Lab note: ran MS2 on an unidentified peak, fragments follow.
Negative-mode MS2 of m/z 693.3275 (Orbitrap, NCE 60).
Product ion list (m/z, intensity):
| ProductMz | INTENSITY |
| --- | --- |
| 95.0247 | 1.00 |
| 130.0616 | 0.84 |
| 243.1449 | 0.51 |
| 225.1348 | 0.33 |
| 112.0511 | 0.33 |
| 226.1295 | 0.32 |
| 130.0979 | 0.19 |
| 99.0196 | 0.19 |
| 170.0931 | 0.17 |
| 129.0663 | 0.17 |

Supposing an [M-H]- ion, M works out to 693.3275 + 1.0073 = 694.3348 Da.
Formula: C33H43FN10O6, -0.5 ppm, RDBE 17 (one of 401 candidates at 5 ppm).
How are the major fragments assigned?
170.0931 C7H12N3O2-, loss of C26H30FN7O4
130.0979 C5H12N3O-, loss of C28H30FN7O5
130.0616 C4H8N3O2-, loss of C29H34FN7O4
129.0663 C5H9N2O2-, loss of C28H33FN8O4
112.0511 C4H6N3O-, loss of C29H36FN7O5
99.0196 C3H3N2O2-, loss of C30H39FN8O4
95.0247 C4H3N2O-, loss of C29H39FN8O5
Rough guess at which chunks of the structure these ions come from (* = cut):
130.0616 *NCC(=O)NC(*)C(N)=O
The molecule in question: Nemifitide (C33H43FN10O6), SMILES N(C(=O)C1CC(O)CN1C(=O)C(N)Cc1ccc(F)cc1)C(CCCN=C(N)N)C(=O)NCC(=O)NC(Cc1c[nH]c2ccccc12)C(N)=O.
Spatial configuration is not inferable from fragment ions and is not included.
